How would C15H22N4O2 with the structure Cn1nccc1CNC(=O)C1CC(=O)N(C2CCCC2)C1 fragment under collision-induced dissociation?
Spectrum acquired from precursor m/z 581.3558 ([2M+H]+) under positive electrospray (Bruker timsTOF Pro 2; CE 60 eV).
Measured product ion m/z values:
[83.0607, 3] C4H7N2+
[84.0460, 5] C4H6NO+
[95.0615, 100] C5H7N2+
[98.0963, 17] C6H12N+
[112.0391, 4] C5H6NO2+
[112.0871, 2] C5H10N3+
[112.0904, 3]
[141.0683, 3]
[152.1096, 3]
[194.0947, 14]
[209.1299, 2] C11H17N2O2+
[223.1193, 53] C10H15N4O2+
CCS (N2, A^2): 232.1
